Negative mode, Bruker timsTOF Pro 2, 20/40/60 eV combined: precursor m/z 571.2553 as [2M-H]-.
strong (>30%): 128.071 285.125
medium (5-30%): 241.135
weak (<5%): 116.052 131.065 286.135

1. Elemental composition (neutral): C16H18N2O3
2. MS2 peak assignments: 285.125 C16H17N2O3-; 241.135 C15H17N2O-; 128.071 C6H10NO2-
3. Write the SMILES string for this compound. O=C(O)C1CCCN(C(=O)Cn2ccc3ccccc32)C1
